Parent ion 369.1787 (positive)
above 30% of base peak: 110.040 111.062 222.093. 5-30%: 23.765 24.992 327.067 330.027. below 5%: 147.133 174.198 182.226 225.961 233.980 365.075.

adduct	[M+H-H2O]+
formula	C19H25F3N2O3
smiles	CC(C)(C)C(=O)Nc1ccc(F)c(C(=O)NCC2(O)CCC(F)(F)CC2)c1
name	N-[(4,4-difluoro-1-hydroxycyclohexyl)methyl]-5-(2,2-dimethylpropanamido)-2-fluorobenzamide
instrument	Bruker timsTOF Pro 2
collision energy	60 eV
ccs	190.9
